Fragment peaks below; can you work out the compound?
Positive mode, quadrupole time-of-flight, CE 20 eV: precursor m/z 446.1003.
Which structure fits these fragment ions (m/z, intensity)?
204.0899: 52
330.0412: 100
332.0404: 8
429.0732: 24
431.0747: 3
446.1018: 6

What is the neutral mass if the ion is [M+NH4]+? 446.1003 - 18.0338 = 428.0665 Da.
Mass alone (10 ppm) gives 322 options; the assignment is C18H15F3N2O5S, error +2.6 ppm, RDBE 11.
Sub-formulas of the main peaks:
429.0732 C18H16F3N2O5S+, loss of ammonia from the adduct (H3N)
330.0412 C14H11F3NO3S+, loss of C4H8N2O2
Fragment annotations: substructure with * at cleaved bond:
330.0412 *Cc1ccc(NS(=O)(=O)c2ccccc2OC(F)(F)F)cc1
Annotated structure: N-{4-[(2,5-dioxopyrrolidin-1-yl)methyl]phenyl}-2-(trifluoromethoxy)benzene-1-sulfonamide (C18H15F3N2O5S), O=C1CCC(=O)N1Cc1ccc(NS(=O)(=O)c2ccccc2OC(F)(F)F)cc1
